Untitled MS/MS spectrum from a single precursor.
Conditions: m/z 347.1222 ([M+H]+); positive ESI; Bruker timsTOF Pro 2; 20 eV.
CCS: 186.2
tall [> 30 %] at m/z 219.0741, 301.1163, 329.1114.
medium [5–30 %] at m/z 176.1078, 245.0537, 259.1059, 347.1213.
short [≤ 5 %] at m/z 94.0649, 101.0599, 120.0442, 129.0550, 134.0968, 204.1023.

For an [M+H]+ ion, the uncharged species has mass 347.1222 - 1.0073 = 346.1149 Da.
Entry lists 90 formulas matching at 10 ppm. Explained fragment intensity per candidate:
C15H17F3N2O4 +2.5 ppm, 100%
C13H14N8O4 +3.2 ppm, 100%
C17H18N2O6 -4.5 ppm, 100%
C15H17F3N2O4 and C13H14N8O4 explain the fragments about equally well. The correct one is C15H17F3N2O4 (+2.5 ppm, RDBE 7).
Annotated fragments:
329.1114 C15H16F3N2O3+, loss of water (H2O)
301.1163 C14H16F3N2O2+, loss of formic acid (or H2O + CO) (CH2O2)
259.1059 C12H14F3N2O+, loss of C3H4O3
245.0537 C10H8F3N2O2+, loss of C5H10O2
219.0741 C9H10F3N2O+, loss of C6H8O3
129.0550 C6H9O3+, loss of C9H9F3N2O
101.0599 C5H9O2+, loss of C10H9F3N2O2
Which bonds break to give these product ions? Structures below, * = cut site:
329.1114 *C(=O)C(C)(C)CC(=O)Nc1ccc(C(=O)NCC(F)(F)F)cc1
301.1163 *C(C)(C)CC(=O)Nc1ccc(C(=O)NCC(F)(F)F)cc1
245.0537 *C(=O)Nc1ccc(C(=O)NCC(F)(F)F)cc1
219.0741 *Nc1ccc(C(=O)NCC(F)(F)F)cc1
Taken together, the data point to CC(C)(CC(=O)Nc1ccc(C(=O)NCC(F)(F)F)cc1)C(=O)O (C15H17F3N2O4).
